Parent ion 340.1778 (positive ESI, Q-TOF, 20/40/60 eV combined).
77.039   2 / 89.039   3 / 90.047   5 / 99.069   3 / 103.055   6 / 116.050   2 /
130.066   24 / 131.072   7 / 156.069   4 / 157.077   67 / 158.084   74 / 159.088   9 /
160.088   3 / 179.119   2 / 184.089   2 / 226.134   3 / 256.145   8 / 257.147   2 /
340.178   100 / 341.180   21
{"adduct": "[M+H]+", "formula": "C18H21N5O2", "fragments": "158.084 C10H10N2+; 157.077 C10H9N2+; 130.066 C9H8N+", "name": "(2R,3S)-4-{[4-(1H-imidazol-1-yl)phenyl]methyl}-2-methyl-3-(3-methyl-1,2,4-oxadiazol-5-yl)morpholine", "smiles": "C1(C)OCCN(Cc2ccc(-n3ccnc3)cc2)C1c1nc(C)no1"}
